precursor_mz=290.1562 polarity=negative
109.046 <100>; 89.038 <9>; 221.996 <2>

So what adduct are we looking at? [M-H]-. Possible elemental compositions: C17H22FNO2 (+0.1 ppm), C20H21NO (+4.0 ppm), C10H19F2N7O (+5.4 ppm), C9H21N7O4 (-7.0 ppm), C15H21F4N (+8.5 ppm); 13 CHNOPSFCl formulas within 10 ppm. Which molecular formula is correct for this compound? C17H22FNO2. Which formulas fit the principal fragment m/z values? 109.046 C7H6F-, 89.038 C7H5-. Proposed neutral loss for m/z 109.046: C10H15NO2. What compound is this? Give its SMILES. O=C(NC1(Cc2cccc(F)c2)CCC1)C1CCOCC1. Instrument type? Bruker timsTOF Pro 2. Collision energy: 40 eV. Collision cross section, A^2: 169.7.
